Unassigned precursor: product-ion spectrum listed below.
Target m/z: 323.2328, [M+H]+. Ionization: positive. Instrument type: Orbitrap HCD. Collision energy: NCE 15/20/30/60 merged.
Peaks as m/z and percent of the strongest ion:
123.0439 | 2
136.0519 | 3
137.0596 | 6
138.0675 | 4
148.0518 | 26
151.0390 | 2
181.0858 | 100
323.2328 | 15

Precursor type [M+H]+; M(neutral) = 323.2328 - 1.0073 = 322.2255 Da.
Mass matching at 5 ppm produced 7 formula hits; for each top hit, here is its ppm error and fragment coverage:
C16H32F2N2S +0.3 ppm, 71%
C18H30N2O3 -0.4 ppm, 100%
C13H31ClN6O +2.3 ppm, 0%
C12H31N6O2P +2.8 ppm, 2%
C11H27FN8O2 +4.4 ppm, 23%
The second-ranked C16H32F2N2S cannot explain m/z 148.0518, whereas C18H30N2O3 assigns it as C9H8O2+.
Result: C18H30N2O3 explains the most MS/MS signal at -0.4 ppm, RDBE 5.
Going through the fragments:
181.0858 C10H13O3+, loss of C8H18N2
148.0518 C9H8O2+, loss of C9H23N2O
138.0675 C8H10O2+, loss of C10H21N2O
137.0596 C8H9O2+, loss of C10H22N2O
Matched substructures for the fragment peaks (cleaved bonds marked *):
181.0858 *Cc1cc(OC)c(OC)c(OC)c1
The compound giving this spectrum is 1-(butan-2-yl)-4-(3,4,5-trimethoxybenzyl)piperazine, C18H30N2O3, SMILES CCC(C)N1CCN(Cc2cc(OC)c(OC)c(OC)c2)CC1.
Closely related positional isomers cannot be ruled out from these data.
